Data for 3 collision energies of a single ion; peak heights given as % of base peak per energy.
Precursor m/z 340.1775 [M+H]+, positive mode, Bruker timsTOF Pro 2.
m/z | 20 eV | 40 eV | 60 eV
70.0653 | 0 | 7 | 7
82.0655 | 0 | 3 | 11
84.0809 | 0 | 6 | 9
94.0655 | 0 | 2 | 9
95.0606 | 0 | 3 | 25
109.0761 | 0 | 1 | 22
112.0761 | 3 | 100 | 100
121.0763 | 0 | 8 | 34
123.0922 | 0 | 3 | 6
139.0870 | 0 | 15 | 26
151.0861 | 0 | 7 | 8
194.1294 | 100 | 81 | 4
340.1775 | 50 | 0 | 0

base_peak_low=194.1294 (C10H16N3O+); base_peak_high=112.0761 (C6H10NO+)
Annotated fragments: 194.1294 C10H16N3O+, 139.0870 C7H11N2O+, 121.0763 C7H9N2+, 112.0761 C6H10NO+, 109.0761 C6H9N2+, 95.0606 C5H7N2+, 82.0655 C5H8N+
Which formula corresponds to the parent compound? C18H21N5O2
Top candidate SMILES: Cc1cnn(CC2CN(Cc3nnc(-c4ccccc4)o3)CCO2)c1
